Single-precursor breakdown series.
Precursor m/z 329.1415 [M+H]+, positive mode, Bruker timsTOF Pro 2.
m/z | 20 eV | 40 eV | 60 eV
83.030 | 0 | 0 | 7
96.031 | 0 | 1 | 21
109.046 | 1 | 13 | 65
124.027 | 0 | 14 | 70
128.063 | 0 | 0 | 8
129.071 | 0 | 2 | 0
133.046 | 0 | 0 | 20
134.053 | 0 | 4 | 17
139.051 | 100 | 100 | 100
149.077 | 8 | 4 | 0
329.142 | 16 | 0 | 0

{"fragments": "134.053 C9H7F+; 133.046 C9H6F+; 109.046 C7H6F+; 96.031 C4H4N2O+", "formula": "C17H17FN4O2", "smiles": "COc1cc(-c2nc(C3(c4cc(F)ccc4C)CC3)no2)nn1C"}
